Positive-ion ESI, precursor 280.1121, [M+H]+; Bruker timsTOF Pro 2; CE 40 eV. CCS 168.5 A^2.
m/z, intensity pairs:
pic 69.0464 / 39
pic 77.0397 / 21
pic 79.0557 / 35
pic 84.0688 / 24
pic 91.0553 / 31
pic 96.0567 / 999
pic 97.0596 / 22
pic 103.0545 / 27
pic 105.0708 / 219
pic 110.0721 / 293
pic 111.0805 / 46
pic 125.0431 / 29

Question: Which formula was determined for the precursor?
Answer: C13H18N3O2S+
Question: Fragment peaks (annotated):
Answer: 110.0721 C5H8N3+; 105.0708 C8H9+; 96.0567 C4H6N3+; 91.0553 C7H7+; 69.0464 C3H5N2+
Question: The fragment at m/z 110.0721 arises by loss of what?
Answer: C8H10O2S
Question: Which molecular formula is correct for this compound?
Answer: C13H17N3O2S
Question: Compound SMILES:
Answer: CCn1cc(NS(=O)(=O)c2ccc(C)cc2C)cn1
